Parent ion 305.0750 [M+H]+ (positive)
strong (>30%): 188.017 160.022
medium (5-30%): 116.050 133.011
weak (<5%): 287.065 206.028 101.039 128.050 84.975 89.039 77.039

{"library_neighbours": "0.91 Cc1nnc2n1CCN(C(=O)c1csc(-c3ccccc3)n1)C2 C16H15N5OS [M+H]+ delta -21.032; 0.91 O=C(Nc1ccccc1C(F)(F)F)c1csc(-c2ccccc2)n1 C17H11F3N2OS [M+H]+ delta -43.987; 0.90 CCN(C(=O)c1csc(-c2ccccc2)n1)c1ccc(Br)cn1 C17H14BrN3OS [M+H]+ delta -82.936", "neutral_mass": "304.0670", "formula": "C18H12N2OS", "neutral_losses": "H2O (water) to 287.065", "rdbe": "14", "smiles": "C#Cc1cccc(NC(=O)c2csc(-c3ccccc3)n2)c1", "name": "N-(3-ethynylphenyl)-2-phenyl-1,3-thiazole-4-carboxamide", "instrument": "Bruker timsTOF Pro 2", "collision_energy": "40 eV", "ccs": "173.8"}
